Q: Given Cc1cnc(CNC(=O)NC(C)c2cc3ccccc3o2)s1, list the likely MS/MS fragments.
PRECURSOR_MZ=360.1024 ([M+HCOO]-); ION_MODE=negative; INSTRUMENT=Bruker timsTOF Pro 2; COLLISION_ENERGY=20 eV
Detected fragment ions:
314.096 <100>
314.051 <3>
271.088 <12>
208.055 <29>
160.077 <74>
